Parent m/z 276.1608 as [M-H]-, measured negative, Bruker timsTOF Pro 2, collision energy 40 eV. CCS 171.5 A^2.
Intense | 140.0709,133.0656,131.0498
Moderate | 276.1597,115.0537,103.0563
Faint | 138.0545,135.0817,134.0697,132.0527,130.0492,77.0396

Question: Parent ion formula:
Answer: C16H22NO3-
Question: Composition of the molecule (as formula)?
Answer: C16H23NO3
Question: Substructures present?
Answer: carboxylic acid, tertiary amine, benzene ring, pyrrolidine
Question: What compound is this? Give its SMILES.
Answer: CC(C(=O)O)N1CCC(OCCCc2ccccc2)C1
